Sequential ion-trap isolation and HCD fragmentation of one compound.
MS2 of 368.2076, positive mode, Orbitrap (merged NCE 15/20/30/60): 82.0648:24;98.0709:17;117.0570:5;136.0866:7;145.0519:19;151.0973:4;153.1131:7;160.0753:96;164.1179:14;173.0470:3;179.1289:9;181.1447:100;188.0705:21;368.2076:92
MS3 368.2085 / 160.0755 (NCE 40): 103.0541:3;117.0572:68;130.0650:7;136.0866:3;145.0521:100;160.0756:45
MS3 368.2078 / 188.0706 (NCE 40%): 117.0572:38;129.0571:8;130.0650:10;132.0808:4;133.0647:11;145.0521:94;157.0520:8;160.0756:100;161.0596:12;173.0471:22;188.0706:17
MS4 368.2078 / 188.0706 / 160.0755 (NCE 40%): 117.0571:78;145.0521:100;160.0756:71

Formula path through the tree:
C20H26N5O2+, minus C10H16N4O gives C10H10NO+
C20H26N5O2+, minus C9H16N4 gives C11H10NO2+, minus CO gives C10H10NO+
- What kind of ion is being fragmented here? [M+H]+
- Molecular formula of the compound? C20H25N5O2
- Structural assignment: CCn1cnnc1C1CCN(C(=O)Cc2c[nH]c3ccc(OC)cc23)CC1
